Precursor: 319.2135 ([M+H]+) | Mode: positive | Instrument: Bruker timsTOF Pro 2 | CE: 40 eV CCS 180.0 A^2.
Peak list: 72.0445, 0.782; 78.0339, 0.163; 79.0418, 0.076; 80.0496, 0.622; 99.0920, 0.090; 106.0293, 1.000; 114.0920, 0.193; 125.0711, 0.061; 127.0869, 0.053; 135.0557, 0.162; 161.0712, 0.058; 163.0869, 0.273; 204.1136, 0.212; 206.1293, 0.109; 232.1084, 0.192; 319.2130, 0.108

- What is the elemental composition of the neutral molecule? C17H26N4O2
- functional_groups: amide; urea; pyridine
- Suggested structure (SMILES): CCN(C(=O)N1CCCN(C(=O)c2ccncc2)CC1)C(C)C
- Annotated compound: N-ethyl-N-(propan-2-yl)-4-(pyridine-4-carbonyl)-1,4-diazepane-1-carboxamide
